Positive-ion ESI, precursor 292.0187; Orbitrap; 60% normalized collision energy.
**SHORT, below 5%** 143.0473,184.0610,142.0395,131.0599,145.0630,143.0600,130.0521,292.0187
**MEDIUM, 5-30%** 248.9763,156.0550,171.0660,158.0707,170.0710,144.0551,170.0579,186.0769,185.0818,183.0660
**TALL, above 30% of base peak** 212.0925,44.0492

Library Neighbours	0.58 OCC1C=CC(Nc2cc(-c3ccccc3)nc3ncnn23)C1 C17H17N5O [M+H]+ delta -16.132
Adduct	[M+H]+
Formula	C11H10BrN5
Neutral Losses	BrH (hydrogen bromide) to 212.0925
Class	Benzodiazines
Smiles	Brc1c(NC2=NCCN2)ccc2nccnc12
Name	brimonidine
